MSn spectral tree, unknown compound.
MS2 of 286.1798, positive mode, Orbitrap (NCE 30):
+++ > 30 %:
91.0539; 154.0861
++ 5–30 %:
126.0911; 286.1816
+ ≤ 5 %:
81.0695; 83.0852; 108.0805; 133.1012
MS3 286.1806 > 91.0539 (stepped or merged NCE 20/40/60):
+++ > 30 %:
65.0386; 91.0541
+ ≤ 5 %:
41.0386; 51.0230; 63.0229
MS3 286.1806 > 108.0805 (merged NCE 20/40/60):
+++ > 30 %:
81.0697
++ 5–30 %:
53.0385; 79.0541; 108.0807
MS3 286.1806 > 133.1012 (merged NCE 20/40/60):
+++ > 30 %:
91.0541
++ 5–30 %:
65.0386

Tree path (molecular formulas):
C18H24NO2+ -(C11H17NO2)-> C7H7+
C18H24NO2+ -(C11H14O2)-> C7H10N+
C18H24NO2+ -(C8H11NO2)-> C10H13+
ADDUCT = [M+H-H2O]+
FORMULA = C18H25NO3
SMILES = c1ccc(CCC(C)NC(=O)C2CCCCC2C(=O)O)cc1
